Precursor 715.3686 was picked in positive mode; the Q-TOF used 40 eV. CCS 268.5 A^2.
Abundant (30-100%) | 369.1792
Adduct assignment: [2M+Na]+. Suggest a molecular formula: C19H26N2O4.
